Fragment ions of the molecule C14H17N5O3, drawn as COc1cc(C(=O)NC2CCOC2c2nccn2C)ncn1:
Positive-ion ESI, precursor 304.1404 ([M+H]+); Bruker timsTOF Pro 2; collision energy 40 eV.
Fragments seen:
83.0607;0.05 C4H7N2+
109.0404;0.06 C5H5N2O+
109.0771;0.04 C6H9N2+
111.0561;0.05 C5H7N2O+
121.0769;0.04 C7H9N2+
123.0564;0.10 C6H7N2O+
123.0926;0.11 C7H11N2+
133.0768;0.05 C8H9N2+
151.0877;0.20 C8H11N2O+
164.0827;0.23 C8H10N3O+
176.0828;1.00 C9H10N3O+
194.0932;0.21 C9H12N3O2+
204.0774;0.12 C10H10N3O2+
268.1192;0.05 C14H14N5O+
286.1300;0.05 C14H16N5O2+
